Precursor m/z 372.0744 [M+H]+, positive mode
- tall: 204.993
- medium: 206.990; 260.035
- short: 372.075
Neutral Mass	371.0664
Formula	C14H12F3N5O2S
Fragments	260.035 C11H9F3NOS+; 204.993 C8H4F3OS+
Groups	amide, thioether, benzene ring, trifluoromethyl
Smiles	NC(=O)c1cn(C2CN(C(=O)c3ccc(SC(F)(F)F)cc3)C2)nn1
Name	1-(1-{4-[(trifluoromethyl)sulfanyl]benzoyl}azetidin-3-yl)-1H-1,2,3-triazole-4-carboxamide
Instrument	Bruker timsTOF Pro 2
Collision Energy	20 eV
Ccs	189.4
